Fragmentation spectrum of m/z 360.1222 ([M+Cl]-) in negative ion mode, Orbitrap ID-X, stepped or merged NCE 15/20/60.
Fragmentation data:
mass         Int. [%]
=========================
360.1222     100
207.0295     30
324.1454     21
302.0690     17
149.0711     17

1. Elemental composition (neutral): C17H19N5O2
2. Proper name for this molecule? 3-({IMIDAZO[1,2-A]PYRAZIN-3-YL}AMINO)-N-[(3-METHOXYPHENYL)METHYL]PROPANAMIDE
3. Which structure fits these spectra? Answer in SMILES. COc1cccc(CNC(=O)CCNc2cnc3cnccn23)c1
